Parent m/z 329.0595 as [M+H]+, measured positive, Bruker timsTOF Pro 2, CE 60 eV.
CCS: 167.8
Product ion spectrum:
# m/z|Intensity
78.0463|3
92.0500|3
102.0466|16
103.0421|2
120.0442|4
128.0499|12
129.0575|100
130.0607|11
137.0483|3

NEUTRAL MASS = 328.0518
PRECURSOR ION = C16H13N2O4S+
FRAGMENTS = 129.0575 C9H7N+; 128.0499 C9H6N+; 120.0442 C7H6NO+
FORMULA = C16H12N2O4S
RDBE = 12
GROUPS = carboxylic acid, aniline nitrogen, sulfonamide, benzene ring, pyridine
SMILES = O=C(O)c1cccc(NS(=O)(=O)c2cccc3ncccc23)c1
NAME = 3-(quinoline-5-sulfonamido)benzoic acid
